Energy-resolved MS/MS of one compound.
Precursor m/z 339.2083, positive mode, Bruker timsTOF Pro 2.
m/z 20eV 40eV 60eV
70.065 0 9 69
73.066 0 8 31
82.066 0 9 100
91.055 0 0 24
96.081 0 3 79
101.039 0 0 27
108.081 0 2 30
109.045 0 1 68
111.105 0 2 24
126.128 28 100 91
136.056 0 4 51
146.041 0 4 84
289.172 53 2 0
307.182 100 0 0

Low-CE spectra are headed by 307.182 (C17H24FN2O2+); high-CE spectra are headed by 82.066 (C5H8N+).
{"adduct": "[M+H]+", "fragments": "307.182 C17H24FN2O2+, 289.172 C17H22FN2O+, 146.041 C9H5FN+, 136.056 C8H7FN+, 126.128 C8H16N+, 111.105 C7H13N+, 109.045 C7H6F+, 96.081 C6H10N+", "formula": "C18H27FN2O3", "smiles": "COC(CNC(=O)N1CC(C)(C)OC(C)(C)C1)c1ccc(F)cc1"}
